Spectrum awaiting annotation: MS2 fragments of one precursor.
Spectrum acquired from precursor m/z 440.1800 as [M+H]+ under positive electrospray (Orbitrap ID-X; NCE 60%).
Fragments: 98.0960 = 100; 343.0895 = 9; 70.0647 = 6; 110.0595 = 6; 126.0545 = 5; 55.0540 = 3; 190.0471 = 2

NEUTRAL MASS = 439.1719
PRECURSOR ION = C21H25F3N3O4+
FORMULA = C21H24F3N3O4
GROUPS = amide; methoxy; tertiary amine; benzene ring; pyridine; piperidine; trifluoromethyl
SMILES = COc1cn(CC(=O)Nc2ccc(OC(F)(F)F)cc2)c(CN2CCCCC2)cc1=O
